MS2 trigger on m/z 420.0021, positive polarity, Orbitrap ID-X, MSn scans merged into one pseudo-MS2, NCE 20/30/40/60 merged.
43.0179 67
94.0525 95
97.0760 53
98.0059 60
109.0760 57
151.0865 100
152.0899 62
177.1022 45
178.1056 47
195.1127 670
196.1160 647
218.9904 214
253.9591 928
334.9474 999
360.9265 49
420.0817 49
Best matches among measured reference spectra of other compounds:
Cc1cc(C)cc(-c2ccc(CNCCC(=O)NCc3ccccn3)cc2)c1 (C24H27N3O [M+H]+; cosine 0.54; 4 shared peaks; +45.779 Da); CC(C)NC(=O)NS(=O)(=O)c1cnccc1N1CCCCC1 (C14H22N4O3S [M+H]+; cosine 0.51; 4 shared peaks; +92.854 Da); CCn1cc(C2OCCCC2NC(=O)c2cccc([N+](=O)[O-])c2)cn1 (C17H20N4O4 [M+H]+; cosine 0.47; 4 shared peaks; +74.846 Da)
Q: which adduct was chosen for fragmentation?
[M+H]+
Which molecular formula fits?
C15H15Cl2N3O3S2
Formula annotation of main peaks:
360.9265 C12H7Cl2N2O3S2+; 334.9474 C11H9Cl2N2O2S2+; 253.9591 C11H6Cl2NS+; 98.0059 C4H4NS+; 43.0179 C2H3O+
Substructure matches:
sulfonamide, urea, benzene ring, pyridine, aryl chloride
Can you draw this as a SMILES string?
CCCNC(=O)NS(=O)(=O)c1cnccc1Sc1ccc(Cl)c(Cl)c1
